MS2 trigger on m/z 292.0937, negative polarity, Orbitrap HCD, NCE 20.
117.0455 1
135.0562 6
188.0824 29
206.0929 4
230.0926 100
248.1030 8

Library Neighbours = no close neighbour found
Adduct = [M-H]-
Candidate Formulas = C13H15N3O5 (-0.7 ppm), C9H11F4N7 (-0.8 ppm), C10H19ClF3NO3 (+1.4 ppm), C19H13F2N (-2.1 ppm); 16 CHNOPSFCl formulas within 5 ppm
Formula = C13H15N3O5
Fragments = 248.1030 C12H14N3O3-; 230.0926 C12H12N3O2-; 188.0824 C10H10N3O-
Class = Benzene and substituted derivatives
Groups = carboxylic acid; amide; benzene ring
Smiles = CC(NC(=O)CC(=O)O)C(=O)Nc1ccccc1C(N)=O
Name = 3-[[1-(2-carbamoylanilino)-1-oxopropan-2-yl]amino]-3-oxopropanoic acid
